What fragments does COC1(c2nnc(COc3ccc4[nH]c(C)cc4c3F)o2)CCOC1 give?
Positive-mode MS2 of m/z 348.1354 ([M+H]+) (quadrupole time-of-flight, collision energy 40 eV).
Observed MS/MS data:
s [30-100%]: 97.0291, 164.0515, 165.0593, 178.0668. m [5-30%]: 124.0634, 136.0563, 148.0568, 150.0718, 152.0581, 162.0716, 173.0515, 175.0666, 177.0590, 203.0623, 204.0715. w [0-5%]: 101.0604, 123.0562, 142.0660, 170.0607, 190.0669.
